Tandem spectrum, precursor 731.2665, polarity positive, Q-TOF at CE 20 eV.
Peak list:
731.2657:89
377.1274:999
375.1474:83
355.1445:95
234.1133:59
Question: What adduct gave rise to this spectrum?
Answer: [2M+Na]+
Question: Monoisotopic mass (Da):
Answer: 354.1380
Question: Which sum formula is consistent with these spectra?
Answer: C20H19FN2O3
